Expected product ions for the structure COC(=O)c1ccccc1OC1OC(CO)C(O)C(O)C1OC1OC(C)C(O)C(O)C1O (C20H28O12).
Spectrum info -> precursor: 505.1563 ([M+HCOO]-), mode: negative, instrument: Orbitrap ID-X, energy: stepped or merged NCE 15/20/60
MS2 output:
mz=59.0135 int=5;
mz=91.0187 int=6;
mz=93.0344 int=6;
mz=121.0294 int=11;
mz=137.0244 int=5;
mz=151.0401 int=100;
mz=161.0455 int=5;
mz=459.1487 int=30
